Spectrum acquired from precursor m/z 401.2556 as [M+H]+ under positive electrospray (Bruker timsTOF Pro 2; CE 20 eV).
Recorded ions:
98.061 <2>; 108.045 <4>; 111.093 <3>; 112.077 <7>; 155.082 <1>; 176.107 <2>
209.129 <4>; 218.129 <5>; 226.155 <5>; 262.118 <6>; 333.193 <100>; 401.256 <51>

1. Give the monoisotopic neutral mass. 400.2474
2. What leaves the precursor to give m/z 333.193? C5H8
3. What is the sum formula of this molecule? C22H32N4O3
4. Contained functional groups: amide, urea, pyridine, piperidine, pyrrolidine
5. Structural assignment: O(c1ccc(CNC(=O)C2CCN(C(=O)N3CCCC3)CC2)cn1)C1CCCC1
